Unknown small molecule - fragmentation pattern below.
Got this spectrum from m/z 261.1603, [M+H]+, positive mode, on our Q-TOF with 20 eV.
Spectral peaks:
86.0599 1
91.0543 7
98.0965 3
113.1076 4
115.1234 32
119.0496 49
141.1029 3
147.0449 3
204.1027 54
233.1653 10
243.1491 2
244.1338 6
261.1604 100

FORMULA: C15H20N2O2
SMILES: CC1CN(C(=O)C2Cc3ccccc3O2)CC(C)N1
